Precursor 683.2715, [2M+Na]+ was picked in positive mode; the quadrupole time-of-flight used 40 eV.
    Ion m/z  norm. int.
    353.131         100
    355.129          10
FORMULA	C15H23FN2O3S
RDBE	5
